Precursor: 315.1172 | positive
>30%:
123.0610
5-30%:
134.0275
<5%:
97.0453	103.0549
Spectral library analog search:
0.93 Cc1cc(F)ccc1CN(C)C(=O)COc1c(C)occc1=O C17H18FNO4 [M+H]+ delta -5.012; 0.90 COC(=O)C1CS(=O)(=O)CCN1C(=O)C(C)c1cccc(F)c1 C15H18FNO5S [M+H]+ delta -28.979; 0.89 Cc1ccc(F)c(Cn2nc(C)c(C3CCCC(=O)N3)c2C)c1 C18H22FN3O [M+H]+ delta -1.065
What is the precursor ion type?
[M+H]+
What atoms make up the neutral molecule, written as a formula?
C14H19FN2O3S
2D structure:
Cc1ccc(CNC(=O)CCN2CCCS2(=O)=O)cc1F
MS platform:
Bruker timsTOF Pro 2
Collision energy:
40 eV
Collision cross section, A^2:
171.3
